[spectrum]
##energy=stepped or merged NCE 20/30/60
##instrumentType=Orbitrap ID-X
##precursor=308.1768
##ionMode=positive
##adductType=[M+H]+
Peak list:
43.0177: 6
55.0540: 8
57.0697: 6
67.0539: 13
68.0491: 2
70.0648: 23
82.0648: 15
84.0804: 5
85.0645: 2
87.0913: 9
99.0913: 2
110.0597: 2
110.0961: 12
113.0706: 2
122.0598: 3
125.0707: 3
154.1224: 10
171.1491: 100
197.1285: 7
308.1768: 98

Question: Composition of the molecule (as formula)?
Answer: C16H22FN3O2
Question: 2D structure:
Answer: O=C(Nc1ccccc1F)NC1CCN(C2CCOCC2)C1
